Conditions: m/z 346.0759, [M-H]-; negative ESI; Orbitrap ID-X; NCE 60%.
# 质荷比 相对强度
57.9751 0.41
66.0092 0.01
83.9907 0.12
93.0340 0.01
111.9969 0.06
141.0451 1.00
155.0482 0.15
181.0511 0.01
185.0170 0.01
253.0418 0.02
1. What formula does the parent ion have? C18H12N5OS-
2. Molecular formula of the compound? C18H13N5OS
3. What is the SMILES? c1ccc(OCc2nnc3sc(-c4cc5ccccc5[nH]4)nn23)cc1
